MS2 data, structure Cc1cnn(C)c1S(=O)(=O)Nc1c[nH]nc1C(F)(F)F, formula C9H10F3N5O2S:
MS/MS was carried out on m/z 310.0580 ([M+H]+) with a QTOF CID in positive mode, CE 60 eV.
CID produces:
strong, >30%: 81.045 / 95.061 / 97.077
medium, 5-30%: 80.050 / 96.069 / 112.064 / 144.036 / 161.038
